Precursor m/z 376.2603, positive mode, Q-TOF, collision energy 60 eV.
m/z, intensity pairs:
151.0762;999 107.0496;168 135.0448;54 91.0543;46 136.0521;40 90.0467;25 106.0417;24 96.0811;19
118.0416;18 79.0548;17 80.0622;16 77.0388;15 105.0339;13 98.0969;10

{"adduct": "[M+H]+", "neutral_mass": "375.2522", "precursor_ion": "C21H34N3O3+", "formula": "C21H33N3O3", "rdbe": "7", "groups": "amide, methoxy, tertiary amine, benzene ring, piperidine", "smiles": "O(C)c1cc(CNC(=O)CN2CCC(N3CCCCC3)CC2)ccc1OC"}
